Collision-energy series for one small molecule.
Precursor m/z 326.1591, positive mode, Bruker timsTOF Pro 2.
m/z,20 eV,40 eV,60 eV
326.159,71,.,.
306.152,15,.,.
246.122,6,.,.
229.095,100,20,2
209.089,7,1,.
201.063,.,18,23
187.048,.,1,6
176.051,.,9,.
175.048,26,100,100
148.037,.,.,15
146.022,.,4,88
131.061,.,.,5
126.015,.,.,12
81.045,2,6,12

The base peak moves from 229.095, C11H12F3N2+, at the lowest energy to 175.048, C7H6F3N2+, at the highest.
Which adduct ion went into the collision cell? [M+H]+. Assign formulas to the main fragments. 306.152 C15H18F2N5+; 229.095 C11H12F3N2+; 201.063 C9H8F3N2+; 175.048 C7H6F3N2+; 148.037 C6H5F3N+; 146.022 C6H3F3N+; 126.015 C6H2F2N+; 81.045 C4H5N2+. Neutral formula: C15H18F3N5. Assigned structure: C1(NCc2cc[nH]n2)CCN(c2ccc(C(F)(F)F)cn2)CC1.
